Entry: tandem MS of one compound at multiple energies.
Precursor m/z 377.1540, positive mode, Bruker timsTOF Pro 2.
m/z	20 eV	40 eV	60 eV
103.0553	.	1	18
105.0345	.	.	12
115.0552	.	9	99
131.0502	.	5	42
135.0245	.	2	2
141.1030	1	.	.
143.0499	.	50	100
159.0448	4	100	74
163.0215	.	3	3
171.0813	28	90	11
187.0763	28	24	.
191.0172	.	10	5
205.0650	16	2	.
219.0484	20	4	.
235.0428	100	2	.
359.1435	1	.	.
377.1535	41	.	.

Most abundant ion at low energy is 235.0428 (C12H11O3S+); at high energy it is 143.0499 (C10H7O+).
Question: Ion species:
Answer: [M+H]+
Question: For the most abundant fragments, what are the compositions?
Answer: 235.0428 C12H11O3S+, 219.0484 C12H11O2S+, 191.0172 C10H7O2S+, 171.0813 C12H11O+, 143.0499 C10H7O+, 115.0552 C9H7+
Question: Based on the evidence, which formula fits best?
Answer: C19H24N2O4S
Question: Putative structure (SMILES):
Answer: O=S(=O)(NC1CCN(C(C)C)C1=O)c1ccc(OCC)c2ccccc12
Question: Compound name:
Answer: 4-ethoxy-N-[2-oxo-1-(propan-2-yl)pyrrolidin-3-yl]naphthalene-1-sulfonamide
